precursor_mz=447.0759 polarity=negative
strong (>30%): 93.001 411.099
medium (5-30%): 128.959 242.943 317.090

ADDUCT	[M+Cl]-
NEUTRAL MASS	412.1068
CANDIDATE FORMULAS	C19H19F3N2O3S (-0.8 ppm), C17H14ClFN10 (-2.5 ppm), C14H22F2N4O4S2 (+3.5 ppm), C16H21ClN6O3S (-4.7 ppm); 120 CHNOPSFCl formulas within 5 ppm
FORMULA	C19H19F3N2O3S
NAME	N-[1-(ethanesulfonyl)-1,2,3,4-tetrahydroquinolin-6-yl]-2-(trifluoromethyl)benzamide
SMILES	CCS(=O)(=O)N1CCCc2cc(NC(=O)c3ccccc3C(F)(F)F)ccc21
INSTRUMENT	Orbitrap ID-X
COLLISION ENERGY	NCE 20
